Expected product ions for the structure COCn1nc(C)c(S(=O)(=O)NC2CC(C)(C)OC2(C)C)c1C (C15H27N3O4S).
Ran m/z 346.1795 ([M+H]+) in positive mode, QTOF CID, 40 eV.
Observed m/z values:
INTENSE (>30%): 314.1539 [C14H24N3O3S+], 258.0917 [C10H16N3O3S+], 188.0491 [C6H10N3O2S+], 173.0392, 171.0231, 159.0231, 123.0560 [C6H7N2O+]. MODERATE (5-30%): 155.0284 [C6H7N2OS+], 143.0283 [C5H7N2OS+], 126.1281 [C8H16N+], 109.1019 [C8H13+], 109.0768 [C6H9N2+].
